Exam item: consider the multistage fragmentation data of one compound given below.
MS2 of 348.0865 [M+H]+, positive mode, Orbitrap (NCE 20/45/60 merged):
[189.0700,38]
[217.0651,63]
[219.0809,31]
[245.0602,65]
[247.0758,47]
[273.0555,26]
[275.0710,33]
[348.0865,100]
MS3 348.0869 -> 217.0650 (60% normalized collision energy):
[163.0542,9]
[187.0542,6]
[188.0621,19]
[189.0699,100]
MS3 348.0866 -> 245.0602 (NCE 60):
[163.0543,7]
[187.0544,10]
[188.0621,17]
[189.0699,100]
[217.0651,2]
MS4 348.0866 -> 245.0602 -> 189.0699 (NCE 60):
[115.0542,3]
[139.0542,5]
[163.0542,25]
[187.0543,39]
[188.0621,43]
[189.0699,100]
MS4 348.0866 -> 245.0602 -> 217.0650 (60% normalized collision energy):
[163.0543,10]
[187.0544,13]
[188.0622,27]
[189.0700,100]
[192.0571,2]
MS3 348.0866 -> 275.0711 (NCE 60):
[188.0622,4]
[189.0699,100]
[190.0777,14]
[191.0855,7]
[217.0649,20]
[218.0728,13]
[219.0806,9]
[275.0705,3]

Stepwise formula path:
C20H14NO5+ -(C4H5NO4)-> C16H9O+
C20H14NO5+ -(C3H5NO3)-> C17H9O2+ -(C2O2)-> C15H9+
C20H14NO5+ -(C3H5NO3)-> C17H9O2+ -(CO)-> C16H9O+
C20H14NO5+ -(C2H3NO2)-> C18H11O3+
Formula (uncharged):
C20H13NO5
Annotation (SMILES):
O=C1NCc2c1cc1ccc3c(c1c2-c1ccc2c(c1)OCO2)OCO3
Any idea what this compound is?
Helioxanthin derivative 5-4-2
